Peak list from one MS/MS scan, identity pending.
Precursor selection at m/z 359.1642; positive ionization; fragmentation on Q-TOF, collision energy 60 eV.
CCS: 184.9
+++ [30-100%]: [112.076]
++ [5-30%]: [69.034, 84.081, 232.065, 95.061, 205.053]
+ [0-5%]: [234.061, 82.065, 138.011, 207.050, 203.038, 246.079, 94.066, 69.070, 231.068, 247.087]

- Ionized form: [M+H]+
- Predicted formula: C19H23ClN4O
- Structure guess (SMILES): Cc1cc(CN(C)CCN2CCCC2=O)nc(-c2ccc(Cl)cc2)n1
